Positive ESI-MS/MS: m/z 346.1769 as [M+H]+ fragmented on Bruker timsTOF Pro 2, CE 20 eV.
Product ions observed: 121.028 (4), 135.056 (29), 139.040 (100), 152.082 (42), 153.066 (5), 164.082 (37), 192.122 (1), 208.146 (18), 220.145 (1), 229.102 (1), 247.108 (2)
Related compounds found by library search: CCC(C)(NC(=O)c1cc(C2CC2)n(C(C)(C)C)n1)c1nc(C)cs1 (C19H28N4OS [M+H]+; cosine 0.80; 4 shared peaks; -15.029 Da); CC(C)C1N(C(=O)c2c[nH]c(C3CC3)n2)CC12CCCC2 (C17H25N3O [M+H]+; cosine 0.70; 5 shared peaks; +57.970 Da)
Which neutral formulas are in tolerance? C18H23N3O4 (+2.2 ppm), C16H28FN3S2 (-3.6 ppm), C16H20FN7O (-5.0 ppm), C9H22F3N9S (+7.3 ppm); 47 CHNOPSFCl formulas within 10 ppm
What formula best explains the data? C18H23N3O4
What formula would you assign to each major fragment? 164.082 C8H10N3O+; 152.082 C7H10N3O+; 139.040 C7H7O3+
Compute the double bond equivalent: 9
Best-matching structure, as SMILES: Cc1oc(CNC(=O)c2cc(C3CC3)n(C(C)(C)C)n2)cc1C(=O)O
